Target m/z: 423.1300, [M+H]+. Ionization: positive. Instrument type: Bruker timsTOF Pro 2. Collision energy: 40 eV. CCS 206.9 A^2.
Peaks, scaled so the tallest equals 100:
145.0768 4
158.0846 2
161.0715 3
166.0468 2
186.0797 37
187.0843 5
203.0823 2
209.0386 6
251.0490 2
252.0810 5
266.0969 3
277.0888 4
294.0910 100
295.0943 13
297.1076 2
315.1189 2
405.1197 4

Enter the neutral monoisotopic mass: 422.1224. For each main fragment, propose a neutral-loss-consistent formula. 405.1197 C19H19F2N4O2S+; 294.0910 C13H16N3O3S+. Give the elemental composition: C19H20F2N4O3S. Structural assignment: c12ccc(S(=O)(=O)N(C)C)cc1nc(CCC(=O)Nc1ccc(F)c(F)c1)n2C.
